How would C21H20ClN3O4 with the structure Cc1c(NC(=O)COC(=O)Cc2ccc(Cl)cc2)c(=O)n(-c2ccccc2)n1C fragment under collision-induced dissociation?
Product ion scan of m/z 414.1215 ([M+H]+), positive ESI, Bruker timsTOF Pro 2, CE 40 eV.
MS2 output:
peak(109.0398, 21) <C5H5N2O+>
peak(125.0158, 61) <C7H6Cl+>
peak(202.0984, 71) <C11H12N3O+>
peak(204.1138, 62) <C11H14N3O+>
peak(214.0982, 79) <C12H12N3O+>
peak(216.1138, 42) <C12H14N3O+>
peak(244.1087, 100) <C13H14N3O2+>
